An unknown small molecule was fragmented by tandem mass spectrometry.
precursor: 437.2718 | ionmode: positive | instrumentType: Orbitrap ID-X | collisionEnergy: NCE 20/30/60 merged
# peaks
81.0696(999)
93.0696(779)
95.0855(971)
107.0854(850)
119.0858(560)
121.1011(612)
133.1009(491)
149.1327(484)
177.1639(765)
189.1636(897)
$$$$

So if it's [M+H-2H2O]+, the molecule itself is 437.2718 + 35.0139 = 472.2857 Da.
Exam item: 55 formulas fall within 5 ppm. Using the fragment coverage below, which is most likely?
C28H41ClN2O2 0.0 ppm, 100%
C27H41N2O3P +0.4 ppm, 100%
C25H44O6S -0.4 ppm, 100%
C23H38F2N4O4 -1.0 ppm, 100%
C18H36N10O5 -2.9 ppm, 100%
Both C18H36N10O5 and C25H44O6S rationalize the MS/MS pattern to the same extent, and the correct formula is C25H44O6S (-0.4 ppm, RDBE 4).
My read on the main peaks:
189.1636 C14H21+, loss of C11H20O4S
107.0854 C8H11+, loss of C17H30O4S
95.0855 C7H11+, loss of C18H30O4S
93.0696 C7H9+, loss of C18H32O4S
81.0696 C6H9+, loss of C19H32O4S
The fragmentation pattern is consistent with CCC1C(O)C2C3CCC(C(C)CCOS(=O)(=O)O)C3(C)CCC2C2(C)CCC(O)CC12, formula C25H44O6S.
